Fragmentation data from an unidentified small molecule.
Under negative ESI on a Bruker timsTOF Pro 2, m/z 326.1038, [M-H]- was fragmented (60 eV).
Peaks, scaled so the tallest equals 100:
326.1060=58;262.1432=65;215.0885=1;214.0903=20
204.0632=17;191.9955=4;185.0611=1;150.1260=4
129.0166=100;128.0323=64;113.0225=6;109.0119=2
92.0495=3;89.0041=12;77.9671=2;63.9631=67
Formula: C16H19F2NO2S
Smiles: O=S(=O)(NC12CC3CC(CC(C3)C1)C2)c1ccc(F)c(F)c1
